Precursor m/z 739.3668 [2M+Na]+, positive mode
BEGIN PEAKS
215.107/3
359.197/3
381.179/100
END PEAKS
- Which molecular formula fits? C20H26N2O4
- Interpreted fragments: 381.179 C20H26N2NaO4+; 215.107 C14H15O2+
- What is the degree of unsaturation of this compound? 9
- SMILES: CNC(=O)C1CN(C(=O)Cc2coc3cc(C)c(C(C)C)cc23)CCO1
- Which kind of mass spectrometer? Bruker timsTOF Pro 2
- Energy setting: stepped 20/40/60 eV
- CCS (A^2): 267.2
